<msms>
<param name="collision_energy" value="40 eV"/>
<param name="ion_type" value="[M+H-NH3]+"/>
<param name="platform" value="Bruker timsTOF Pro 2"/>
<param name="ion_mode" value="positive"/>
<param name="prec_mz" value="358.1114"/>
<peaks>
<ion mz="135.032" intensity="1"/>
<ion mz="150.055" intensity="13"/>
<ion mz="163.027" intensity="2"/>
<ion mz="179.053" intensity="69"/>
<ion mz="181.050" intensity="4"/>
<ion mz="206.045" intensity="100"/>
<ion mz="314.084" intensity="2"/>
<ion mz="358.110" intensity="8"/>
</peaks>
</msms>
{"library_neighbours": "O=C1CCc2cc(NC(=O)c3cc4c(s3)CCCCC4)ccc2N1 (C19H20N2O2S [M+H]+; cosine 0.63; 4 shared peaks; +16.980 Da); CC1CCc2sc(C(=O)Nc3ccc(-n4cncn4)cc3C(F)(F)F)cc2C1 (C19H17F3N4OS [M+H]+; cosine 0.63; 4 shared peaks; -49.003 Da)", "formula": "C19H22N2O4S", "groups": "amide, methoxy, benzene ring, thiophene", "name": "N-(2-carbamoyl-4,5-dimethoxyphenyl)-4H,5H,6H,7H,8H-cyclohepta[b]thiophene-2-carboxamide", "smiles": "COc1cc(NC(=O)c2cc3c(s2)CCCCC3)c(C(N)=O)cc1OC"}
